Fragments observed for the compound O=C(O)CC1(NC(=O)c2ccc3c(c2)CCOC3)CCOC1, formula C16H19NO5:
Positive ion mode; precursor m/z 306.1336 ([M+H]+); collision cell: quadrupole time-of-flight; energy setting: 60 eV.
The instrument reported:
103.055;100 "C8H7+"
105.070;43 "C8H9+"
133.065;41 "C9H9O+"
77.039;39 "C6H5+"
161.060;37 "C10H9O2+"
79.054;26 "C6H7+"
83.049;9 "C5H7O+"
160.076;8 "C10H10NO+"
128.063;8 "C10H8+"
170.096;6 "C12H12N+"
115.054;6 "C9H7+"
91.054;6 "C7H7+"
130.067;6 "C9H8N+"
131.050;4 "C9H7O+"
129.071;3 "C10H9+"
127.054;3 "C10H7+"
CCS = 171.0
